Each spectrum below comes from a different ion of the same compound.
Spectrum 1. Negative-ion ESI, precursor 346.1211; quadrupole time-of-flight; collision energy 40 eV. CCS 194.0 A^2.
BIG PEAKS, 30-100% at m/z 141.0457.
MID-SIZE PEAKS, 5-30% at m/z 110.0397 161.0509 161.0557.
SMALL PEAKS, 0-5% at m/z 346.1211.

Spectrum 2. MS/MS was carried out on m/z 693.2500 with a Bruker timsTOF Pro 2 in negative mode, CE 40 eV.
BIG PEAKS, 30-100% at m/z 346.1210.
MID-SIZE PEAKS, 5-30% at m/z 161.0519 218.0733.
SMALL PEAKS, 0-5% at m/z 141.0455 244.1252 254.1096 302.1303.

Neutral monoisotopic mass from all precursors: 347.1284 from 346.1211 as [M-H]-, 347.1286 from 693.2500 as [2M-H]-.
1. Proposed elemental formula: C17H18FN3O4
2. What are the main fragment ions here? from the [M-H]- precursor, 161.0509 C9H6FN2-, 141.0457 C9H5N2-
3. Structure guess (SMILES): O=C(O)CN(C(=O)c1ccn(-c2ccccc2F)n1)C1CCOCC1
